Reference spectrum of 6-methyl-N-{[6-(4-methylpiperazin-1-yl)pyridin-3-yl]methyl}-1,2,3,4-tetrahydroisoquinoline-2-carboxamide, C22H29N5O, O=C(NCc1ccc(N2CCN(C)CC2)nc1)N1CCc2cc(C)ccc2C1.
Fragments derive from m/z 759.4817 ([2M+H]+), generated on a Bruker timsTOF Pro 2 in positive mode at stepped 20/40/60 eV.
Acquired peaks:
strong | 190.135; 380.245
medium | 176.082; 178.135; 233.140; 323.186
weak | 121.076
CCS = 273.9
